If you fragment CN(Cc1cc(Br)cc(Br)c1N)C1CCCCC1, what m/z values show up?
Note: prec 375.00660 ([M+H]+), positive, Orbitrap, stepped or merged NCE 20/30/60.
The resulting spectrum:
Product m/z;Rel. Int.
114.12745;100
261.88630;27
83.08548;13
182.96803;10
55.05429;6
375.00674;3
104.04951;2
